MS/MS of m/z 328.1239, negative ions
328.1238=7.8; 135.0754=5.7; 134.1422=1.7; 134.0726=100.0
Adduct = [M-H]-
Formula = C16H19N5OS
Fragments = 134.0726 C7H8N3-
Name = 1-(2-cyclopropylpyrimidin-5-yl)-3-[1-(1,3-thiazol-2-yl)cyclopentyl]urea
Smiles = O=C(Nc1cnc(C2CC2)nc1)NC1(c2nccs2)CCCC1
Instrument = Bruker timsTOF Pro 2
Collision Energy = 20 eV
Ccs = 185.3
